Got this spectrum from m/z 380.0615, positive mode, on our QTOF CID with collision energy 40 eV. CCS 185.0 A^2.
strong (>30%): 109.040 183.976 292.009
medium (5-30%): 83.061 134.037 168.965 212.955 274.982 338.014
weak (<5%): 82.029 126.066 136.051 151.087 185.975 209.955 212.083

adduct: [M+H]+
formula: C16H18BrN3O3
smiles: Cc1c(C(=O)NC(C(=O)O)c2ccccc2Br)cnn1C(C)C
